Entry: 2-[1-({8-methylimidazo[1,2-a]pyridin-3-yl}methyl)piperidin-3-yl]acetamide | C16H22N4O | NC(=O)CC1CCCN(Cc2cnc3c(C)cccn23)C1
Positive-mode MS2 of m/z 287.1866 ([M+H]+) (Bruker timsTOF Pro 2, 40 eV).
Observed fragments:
Mass|norm. int.|ion
96.0817|0.05|C6H10N+
110.0970|0.05|C7H12N+
112.0764|0.13|C6H10NO+
126.0920|0.40|C7H12NO+
133.0765|0.70|C8H9N2+
138.0921|0.06|C8H12NO+
145.0765|1.00|C9H9N2+
155.1184|0.44|C8H15N2O+
CCS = 163.4
